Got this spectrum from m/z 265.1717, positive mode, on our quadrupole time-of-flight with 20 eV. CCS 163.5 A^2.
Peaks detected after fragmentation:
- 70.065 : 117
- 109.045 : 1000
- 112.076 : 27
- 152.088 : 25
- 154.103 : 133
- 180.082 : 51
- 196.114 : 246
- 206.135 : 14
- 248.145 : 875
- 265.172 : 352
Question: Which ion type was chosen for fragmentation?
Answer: [M+H]+
Question: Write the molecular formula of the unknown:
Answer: C15H21FN2O
Question: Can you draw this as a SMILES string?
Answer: CCN(Cc1cccc(F)c1)C(=O)CC1(N)CCC1
